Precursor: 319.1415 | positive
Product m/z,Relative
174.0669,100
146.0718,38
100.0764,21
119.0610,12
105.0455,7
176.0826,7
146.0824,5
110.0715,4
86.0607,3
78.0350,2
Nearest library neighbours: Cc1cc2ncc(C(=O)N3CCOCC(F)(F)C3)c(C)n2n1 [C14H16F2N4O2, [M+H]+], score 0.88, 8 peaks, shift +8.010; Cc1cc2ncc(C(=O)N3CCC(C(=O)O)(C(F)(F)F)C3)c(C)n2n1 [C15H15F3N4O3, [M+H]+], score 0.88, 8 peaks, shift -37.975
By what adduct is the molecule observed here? [M+H]+
From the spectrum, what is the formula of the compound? C15H18N4O4
What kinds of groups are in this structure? carboxylic acid; amide; methoxy; pyrrolidine; pyrazole; pyrimidine
Which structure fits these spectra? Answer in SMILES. COC1(C(=O)O)CCN(C(=O)c2cnc3cc(C)nn3c2C)C1
Title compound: 1-{2,7-dimethylpyrazolo[1,5-a]pyrimidine-6-carbonyl}-3-methoxypyrrolidine-3-carboxylic acid
Instrument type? Bruker timsTOF Pro 2
CE: 40 eV
